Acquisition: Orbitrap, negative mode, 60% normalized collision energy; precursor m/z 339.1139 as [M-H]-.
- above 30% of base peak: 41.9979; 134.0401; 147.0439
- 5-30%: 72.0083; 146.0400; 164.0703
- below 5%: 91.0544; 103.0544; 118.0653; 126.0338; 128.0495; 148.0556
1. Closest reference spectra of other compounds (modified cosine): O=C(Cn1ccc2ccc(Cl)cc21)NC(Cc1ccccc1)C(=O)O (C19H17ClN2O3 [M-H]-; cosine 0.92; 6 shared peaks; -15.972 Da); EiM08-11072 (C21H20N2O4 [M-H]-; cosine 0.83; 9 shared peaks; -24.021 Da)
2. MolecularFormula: C19H17FN2O3
3. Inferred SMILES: N(C(=O)Cn1ccc2ccc(F)cc21)C(Cc1ccccc1)C(=O)O
